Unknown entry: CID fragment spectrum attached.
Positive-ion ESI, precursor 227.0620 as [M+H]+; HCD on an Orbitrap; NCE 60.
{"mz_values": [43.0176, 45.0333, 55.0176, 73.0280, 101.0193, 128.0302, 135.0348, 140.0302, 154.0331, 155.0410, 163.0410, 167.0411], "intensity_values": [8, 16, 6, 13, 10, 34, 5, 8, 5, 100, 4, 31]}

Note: [M+H]+ assumed; M = 227.0620 - 1.0073 = 226.0547 Da.
How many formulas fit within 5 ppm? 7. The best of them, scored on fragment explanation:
C7H15ClN2O2S +2.0 ppm, 18%
C10H8F2N2O2 -2.9 ppm, 98%
C5H14N4O2S2 -4.8 ppm, 34%
Peak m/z 155.0410 is consistent with C7H5F2N2+, a subformula of C10H8F2N2O2 but not of C5H14N4O2S2.
Note: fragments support C10H8F2N2O2 best. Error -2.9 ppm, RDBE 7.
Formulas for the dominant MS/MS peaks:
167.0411 C8H5F2N2+, loss of acetic acid (C2H4O2)
155.0410 C7H5F2N2+, loss of C3H4O2
73.0280 C3H5O2+, loss of C7H4F2N2
45.0333 C2H5O+, loss of C8H4F2N2O
43.0176 C2H3O+, loss of C8H6F2N2O
Bond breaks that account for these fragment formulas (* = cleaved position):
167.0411 *Cn1cnc2cc(F)c(F)cc21
155.0410 *n1cnc2cc(F)c(F)cc21
73.0280 *CCC(=O)O
The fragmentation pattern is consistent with O=C(O)CCn1cnc2cc(F)c(F)cc21, formula C10H8F2N2O2.
